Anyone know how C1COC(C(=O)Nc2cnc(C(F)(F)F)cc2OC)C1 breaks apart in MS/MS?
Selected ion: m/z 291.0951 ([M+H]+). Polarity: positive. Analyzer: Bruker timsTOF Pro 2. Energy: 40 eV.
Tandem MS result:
71.0498 = 10, 158.0293 = 6, 173.0526 = 76, 178.0355 = 9, 193.0590 = 100, 199.0319 = 18, 203.0437 = 2, 219.0381 = 23, 231.0740 = 3, 263.1009 = 13, 291.0959 = 9
Ion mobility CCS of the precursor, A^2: 160.9
